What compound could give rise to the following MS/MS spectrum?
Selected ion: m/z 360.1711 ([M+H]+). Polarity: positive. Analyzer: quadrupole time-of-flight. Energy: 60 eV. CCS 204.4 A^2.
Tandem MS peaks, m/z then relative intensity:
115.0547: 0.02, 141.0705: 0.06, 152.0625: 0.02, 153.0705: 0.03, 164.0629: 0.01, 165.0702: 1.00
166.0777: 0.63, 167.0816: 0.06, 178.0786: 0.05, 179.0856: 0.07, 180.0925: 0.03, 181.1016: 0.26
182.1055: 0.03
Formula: C22H21N3O2
Smiles: c1(CNC(=O)c2cc(=O)[nH]c(C3CC3)n2)cccc(-c2cccc(C)c2)c1
